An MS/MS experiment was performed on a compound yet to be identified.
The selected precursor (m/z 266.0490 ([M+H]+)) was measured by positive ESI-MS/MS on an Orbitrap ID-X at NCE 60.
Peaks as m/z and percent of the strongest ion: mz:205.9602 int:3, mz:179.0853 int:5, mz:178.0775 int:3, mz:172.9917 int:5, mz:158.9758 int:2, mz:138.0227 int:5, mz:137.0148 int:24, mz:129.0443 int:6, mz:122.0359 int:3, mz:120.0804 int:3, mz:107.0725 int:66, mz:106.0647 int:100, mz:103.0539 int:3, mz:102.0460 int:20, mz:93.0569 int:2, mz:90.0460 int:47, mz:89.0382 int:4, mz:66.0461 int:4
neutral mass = 265.0425
precursor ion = C14H14Cl2N+
formula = C14H13Cl2N
rdbe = 8
smiles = Nc1ccc(CCc2ccc(Cl)c(Cl)c2)cc1
name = 4-(3,4-Dichlorophenethyl)aniline
